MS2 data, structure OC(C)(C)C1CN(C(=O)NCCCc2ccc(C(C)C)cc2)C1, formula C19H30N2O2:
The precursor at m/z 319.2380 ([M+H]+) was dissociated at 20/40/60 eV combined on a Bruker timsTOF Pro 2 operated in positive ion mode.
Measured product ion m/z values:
abundant (over 30%): [319.238 98.097]
less abundant (5 to 30%): [301.228 233.165 133.102 116.107 91.054 69.070]
